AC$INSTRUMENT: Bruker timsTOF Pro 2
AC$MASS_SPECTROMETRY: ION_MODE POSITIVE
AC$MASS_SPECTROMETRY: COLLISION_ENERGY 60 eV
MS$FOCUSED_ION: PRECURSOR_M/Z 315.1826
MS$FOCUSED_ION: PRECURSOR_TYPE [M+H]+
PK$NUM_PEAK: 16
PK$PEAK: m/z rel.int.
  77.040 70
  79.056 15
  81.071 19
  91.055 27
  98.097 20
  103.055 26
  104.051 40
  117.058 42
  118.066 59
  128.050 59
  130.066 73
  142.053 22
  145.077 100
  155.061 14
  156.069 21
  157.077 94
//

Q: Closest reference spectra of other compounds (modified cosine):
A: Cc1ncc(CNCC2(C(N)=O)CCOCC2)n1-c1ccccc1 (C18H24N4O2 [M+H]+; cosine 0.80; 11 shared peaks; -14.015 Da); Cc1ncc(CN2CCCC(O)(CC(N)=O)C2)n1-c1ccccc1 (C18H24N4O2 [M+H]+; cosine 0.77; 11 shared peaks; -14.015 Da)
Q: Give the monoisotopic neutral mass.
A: 314.1743
Q: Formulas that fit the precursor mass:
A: C11H28Cl2N6 (+0.2 ppm), C9H24ClFN8O (+2.4 ppm), C17H22N4O2 (+3.3 ppm); 27 CHNOPSFCl formulas within 10 ppm
Q: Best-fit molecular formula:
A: C17H22N4O2
Q: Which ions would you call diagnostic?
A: 77.040 = phenyl
Q: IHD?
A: 9
Q: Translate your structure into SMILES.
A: O=C(NCc1cnn(-c2ccccc2)c1)N1CCCC(CO)C1
Q: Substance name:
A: 3-(hydroxymethyl)-N-[(1-phenyl-1H-pyrazol-4-yl)methyl]piperidine-1-carboxamide
